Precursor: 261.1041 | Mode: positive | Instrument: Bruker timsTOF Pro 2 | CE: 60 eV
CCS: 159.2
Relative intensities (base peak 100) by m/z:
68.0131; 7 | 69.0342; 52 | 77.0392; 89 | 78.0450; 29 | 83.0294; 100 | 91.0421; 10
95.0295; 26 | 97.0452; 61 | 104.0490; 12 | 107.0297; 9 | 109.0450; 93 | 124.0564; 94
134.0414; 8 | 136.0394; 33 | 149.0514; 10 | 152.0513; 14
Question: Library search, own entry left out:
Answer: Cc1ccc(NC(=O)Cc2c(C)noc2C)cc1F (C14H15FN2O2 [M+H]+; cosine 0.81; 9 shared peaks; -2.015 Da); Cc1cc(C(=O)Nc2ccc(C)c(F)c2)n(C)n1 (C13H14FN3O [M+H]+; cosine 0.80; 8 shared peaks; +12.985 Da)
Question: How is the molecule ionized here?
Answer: [M+H]+
Question: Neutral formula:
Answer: C14H13FN2O2
Question: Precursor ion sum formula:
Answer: C14H14FN2O2+
Question: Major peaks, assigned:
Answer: 136.0394 C7H6NO2+, 124.0564 C7H7FN+, 109.0450 C7H6F+, 97.0452 C6H6F+, 95.0295 C6H4F+
Question: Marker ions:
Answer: 109.0450 = fluorobenzyl
Question: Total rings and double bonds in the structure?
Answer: 9
Question: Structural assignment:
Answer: Cc1ccc(F)cc1NC(=O)c1cc(C2CC2)on1
